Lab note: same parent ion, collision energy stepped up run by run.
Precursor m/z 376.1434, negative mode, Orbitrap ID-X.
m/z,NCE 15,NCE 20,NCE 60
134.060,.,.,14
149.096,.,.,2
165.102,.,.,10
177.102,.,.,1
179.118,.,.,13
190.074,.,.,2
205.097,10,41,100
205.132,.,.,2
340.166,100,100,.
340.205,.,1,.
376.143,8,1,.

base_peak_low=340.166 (C19H22N3O3-); base_peak_high=205.097 (C11H13N2O2-)
adduct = [M+Cl]-
fragments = 340.166 C19H22N3O3-; 205.097 C11H13N2O2-; 179.118 C10H15N2O-
formula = C19H23N3O3
smiles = CC(=O)c1cccc(NC(=O)Cn2c(C)nc(C(C)(C)C)cc2=O)c1
